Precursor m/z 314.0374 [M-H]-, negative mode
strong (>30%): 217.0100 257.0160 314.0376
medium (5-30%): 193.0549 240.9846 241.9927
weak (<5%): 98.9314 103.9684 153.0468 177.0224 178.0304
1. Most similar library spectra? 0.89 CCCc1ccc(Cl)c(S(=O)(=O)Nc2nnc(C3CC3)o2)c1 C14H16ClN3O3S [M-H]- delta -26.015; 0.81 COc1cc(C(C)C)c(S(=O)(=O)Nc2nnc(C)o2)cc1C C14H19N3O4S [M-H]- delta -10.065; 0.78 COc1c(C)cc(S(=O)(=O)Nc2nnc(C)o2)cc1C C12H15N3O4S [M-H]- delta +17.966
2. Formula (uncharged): C12H14ClN3O3S
3. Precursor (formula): C12H13ClN3O3S-
4. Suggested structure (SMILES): Cc1nnc(NS(=O)(=O)c2cc(C(C)C)ccc2Cl)o1
5. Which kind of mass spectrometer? Bruker timsTOF Pro 2
6. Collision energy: stepped 20/40/60 eV
7. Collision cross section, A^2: 170.1
